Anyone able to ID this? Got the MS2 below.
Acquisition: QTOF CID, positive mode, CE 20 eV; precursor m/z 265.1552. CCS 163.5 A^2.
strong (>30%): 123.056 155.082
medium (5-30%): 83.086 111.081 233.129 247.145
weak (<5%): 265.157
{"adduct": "[M+H]+", "formula": "C14H20N2O3", "smiles": "Cc1cc(NC(=O)CC2CCCC2)c(C(=O)OC)[nH]1"}
